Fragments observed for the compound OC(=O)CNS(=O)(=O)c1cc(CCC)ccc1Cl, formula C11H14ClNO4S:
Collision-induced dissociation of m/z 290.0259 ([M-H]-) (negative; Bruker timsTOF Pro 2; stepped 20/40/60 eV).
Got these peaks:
# M/Z	rel_int
98.931	4
153.048	3
199.043	4
217.010	100
226.055	11
232.021	22
254.049	4
290.027	59
